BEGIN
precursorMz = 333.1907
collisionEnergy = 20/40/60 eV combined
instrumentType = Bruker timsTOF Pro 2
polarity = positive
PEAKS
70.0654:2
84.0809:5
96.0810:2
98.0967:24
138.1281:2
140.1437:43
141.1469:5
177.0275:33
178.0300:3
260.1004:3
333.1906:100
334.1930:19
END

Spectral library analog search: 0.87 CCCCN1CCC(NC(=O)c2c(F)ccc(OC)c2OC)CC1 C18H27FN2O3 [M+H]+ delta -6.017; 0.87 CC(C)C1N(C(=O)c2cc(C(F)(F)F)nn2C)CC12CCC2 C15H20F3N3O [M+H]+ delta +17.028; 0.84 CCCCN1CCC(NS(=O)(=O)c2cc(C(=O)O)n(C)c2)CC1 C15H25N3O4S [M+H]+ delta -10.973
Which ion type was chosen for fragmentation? [M+H]+
Monoisotopic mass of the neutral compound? 332.1824
Formula: C15H23F3N4O
State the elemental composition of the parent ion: C15H24F3N4O+
Suggested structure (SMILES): c1(C(F)(F)F)nn(C)cc1C(=O)NC1CCN(CCCC)CC1
